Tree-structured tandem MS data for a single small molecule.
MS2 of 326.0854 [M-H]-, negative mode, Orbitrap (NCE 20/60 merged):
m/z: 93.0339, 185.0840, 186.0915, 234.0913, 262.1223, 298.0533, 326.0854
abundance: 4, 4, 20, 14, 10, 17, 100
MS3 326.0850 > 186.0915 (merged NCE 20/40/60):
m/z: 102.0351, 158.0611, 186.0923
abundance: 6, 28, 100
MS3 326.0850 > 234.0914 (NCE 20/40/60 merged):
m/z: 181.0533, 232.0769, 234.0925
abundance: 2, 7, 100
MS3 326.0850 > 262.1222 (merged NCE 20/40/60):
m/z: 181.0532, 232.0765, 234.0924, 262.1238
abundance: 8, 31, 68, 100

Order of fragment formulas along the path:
C18H16NO3S- -(C6H4O2S)-> C12H12NO-
FORMULA	C18H17NO3S
SMILES	O=S(=O)(Nc1ccc2oc3c(c2c1)CCCC3)c1ccccc1
